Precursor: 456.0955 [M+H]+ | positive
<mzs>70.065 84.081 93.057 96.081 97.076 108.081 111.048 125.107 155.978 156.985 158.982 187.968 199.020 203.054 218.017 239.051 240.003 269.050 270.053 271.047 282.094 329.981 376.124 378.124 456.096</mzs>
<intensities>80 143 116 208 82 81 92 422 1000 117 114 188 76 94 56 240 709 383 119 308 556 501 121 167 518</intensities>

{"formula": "C20H20ClF2N3O3S", "fragments": "329.981 C13H7ClF2NO3S+; 125.107 C7H13N2+; 96.081 C6H10N+; 93.057 C6H7N+; 84.081 C5H10N+", "diagnostic_ions": "70.065 = pyrrolinium (proline/pyrrolidine immonium)", "class": "Benzene and substituted derivatives / Sulfanilides", "groups": "amide; tertiary amine; aniline nitrogen; sulfonamide; benzene ring; piperazine; pyrrolidine", "smiles": "O=C(c1cc(S(=O)(=O)Nc2ccccc2F)c(F)cc1Cl)N1CCN2CCCC2C1", "instrument": "Orbitrap ID-X", "collision_energy": "stepped or merged NCE 20/45/60"}
